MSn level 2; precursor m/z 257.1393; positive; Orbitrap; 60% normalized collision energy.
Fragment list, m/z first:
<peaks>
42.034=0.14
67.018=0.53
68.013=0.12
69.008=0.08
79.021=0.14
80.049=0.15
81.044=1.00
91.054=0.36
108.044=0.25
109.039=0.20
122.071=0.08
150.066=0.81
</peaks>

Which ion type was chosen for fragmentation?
[M+H]+
Candidate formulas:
C10H21FO6 (-0.8 ppm), C14H16N4O (-1.5 ppm), C6H18ClFN8 (-2.6 ppm), C7H13FN10 (+4.5 ppm), C11H22F2O2S (+4.6 ppm); 8 CHNOPSFCl formulas within 5 ppm
Which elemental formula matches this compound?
C14H16N4O
Which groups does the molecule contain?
amide, benzene ring, pyrimidine
SMILES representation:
Cc1nc(N)nc(C)c1C(=O)NCc1ccccc1
